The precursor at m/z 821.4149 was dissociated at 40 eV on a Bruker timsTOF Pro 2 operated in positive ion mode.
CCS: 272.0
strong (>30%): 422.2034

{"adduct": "[2M+Na]+", "neutral_mass": "399.2134", "formula": "C20H28F3N3O2", "precursor_ion": "C40H56F6N6NaO4+"}
